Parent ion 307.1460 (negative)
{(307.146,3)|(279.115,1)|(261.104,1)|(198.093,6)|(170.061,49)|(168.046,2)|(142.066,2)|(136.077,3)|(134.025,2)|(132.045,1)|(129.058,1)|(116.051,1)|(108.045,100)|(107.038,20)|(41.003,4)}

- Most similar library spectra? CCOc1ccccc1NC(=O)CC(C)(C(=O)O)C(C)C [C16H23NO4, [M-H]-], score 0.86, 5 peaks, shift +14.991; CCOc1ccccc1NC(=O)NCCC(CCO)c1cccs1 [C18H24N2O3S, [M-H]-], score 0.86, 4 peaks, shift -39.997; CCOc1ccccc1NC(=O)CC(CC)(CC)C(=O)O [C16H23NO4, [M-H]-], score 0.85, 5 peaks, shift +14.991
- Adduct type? [M-H]-
- So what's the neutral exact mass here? 308.1525
- Formula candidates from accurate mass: C19H20N2O2 (+2.6 ppm), C18H25ClO2 (-3.3 ppm), C11H24N4O4S (+4.7 ppm); 15 CHNOPSFCl formulas within 5 ppm
- Which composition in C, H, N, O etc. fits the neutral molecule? C19H20N2O2
- Which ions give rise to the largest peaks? 170.061 C11H8NO-, 108.045 C6H6NO-, 107.038 C6H5NO-
- Calculate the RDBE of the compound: 11
- Moieties: amide, benzene ring, indole
- Enter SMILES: CCOc1ccccc1NC(=O)CCc1cccc2[nH]ccc12
- Proposed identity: N-(2-ETHOXYPHENYL)-3-(1H-INDOL-4-YL)PROPANAMIDE
- MS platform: Orbitrap ID-X
- Collision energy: NCE 45
